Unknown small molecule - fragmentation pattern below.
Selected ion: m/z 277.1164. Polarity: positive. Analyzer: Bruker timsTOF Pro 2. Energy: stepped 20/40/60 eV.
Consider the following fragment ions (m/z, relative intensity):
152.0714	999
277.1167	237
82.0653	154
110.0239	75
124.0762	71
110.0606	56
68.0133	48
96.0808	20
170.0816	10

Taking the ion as [M+H]+, the neutral mass is 277.1164 - 1.0073 = 276.1091 Da.
Candidate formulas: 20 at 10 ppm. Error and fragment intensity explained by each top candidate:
C12H15F3N2O2 +2.0 ppm, 99%
C10H12N8O2 +2.9 ppm, 100%
C14H16N2O4 -6.8 ppm, 100%
C9H16N4O6 +7.7 ppm, 100%
Both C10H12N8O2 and C12H15F3N2O2 rationalize the MS/MS pattern to the same extent, and the correct formula is C12H15F3N2O2 (+2.0 ppm, RDBE 5).
Annotated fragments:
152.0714 C8H10NO2+, loss of C4H6F3N
124.0762 C7H10NO+, loss of C5H6F3NO
110.0239 C5H4NO2+, loss of C7H12F3N
82.0653 C5H8N+, loss of C7H8F3NO2
68.0133 C3H2NO+, loss of C9H14F3NO
Record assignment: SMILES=CC(C)c1nc(C(=O)N2CC(C(F)(F)F)C2)c(C)o1; formula=C12H15F3N2O2
